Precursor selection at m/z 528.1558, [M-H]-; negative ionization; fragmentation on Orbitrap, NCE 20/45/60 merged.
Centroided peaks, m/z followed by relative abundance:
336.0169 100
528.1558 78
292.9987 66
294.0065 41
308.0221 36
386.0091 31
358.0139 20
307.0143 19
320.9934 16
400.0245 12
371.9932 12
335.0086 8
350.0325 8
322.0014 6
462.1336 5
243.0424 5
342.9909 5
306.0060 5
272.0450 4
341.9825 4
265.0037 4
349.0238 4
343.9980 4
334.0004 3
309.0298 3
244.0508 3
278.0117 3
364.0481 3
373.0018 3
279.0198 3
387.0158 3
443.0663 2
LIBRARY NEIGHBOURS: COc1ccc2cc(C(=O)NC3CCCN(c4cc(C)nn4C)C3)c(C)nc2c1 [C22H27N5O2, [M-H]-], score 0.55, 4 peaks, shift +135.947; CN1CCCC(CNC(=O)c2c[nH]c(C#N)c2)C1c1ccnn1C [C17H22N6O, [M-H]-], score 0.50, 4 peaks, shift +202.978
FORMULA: C26H29Cl2N5O3
FRAGMENTS: 462.1336 C24H21ClN5O3-, 341.9825 C16H6Cl2N3O2-, 336.0169 C17H7ClN3O3-
RDBE: 14
CLASS: Organoheterocyclic compounds > Quinolines and derivatives > Aminoquinolines and derivatives
SMILES: COc1cc(Nc2c(C#N)cnc3cc(OCCCN4CCN(C)CC4)c(OC)cc23)c(Cl)cc1Cl
NAME: Bosutinib
